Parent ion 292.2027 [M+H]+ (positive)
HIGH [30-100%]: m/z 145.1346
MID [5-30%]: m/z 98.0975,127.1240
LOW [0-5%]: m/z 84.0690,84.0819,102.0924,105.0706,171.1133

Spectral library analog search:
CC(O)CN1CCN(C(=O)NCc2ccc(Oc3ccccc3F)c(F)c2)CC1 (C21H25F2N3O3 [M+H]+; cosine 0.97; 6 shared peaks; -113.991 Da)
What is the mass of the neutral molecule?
291.1947
Give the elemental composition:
C16H25N3O2
Fragmentation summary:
145.1346 C7H17N2O+; 127.1240 C7H15N2+; 98.0975 C6H12N+
Unsaturation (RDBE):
6
SMILES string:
CC(O)CN1CCN(C(=O)NCCc2ccccc2)CC1
MS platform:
Bruker timsTOF Pro 2
Collision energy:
stepped 20/40/60 eV
CCS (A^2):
166.8
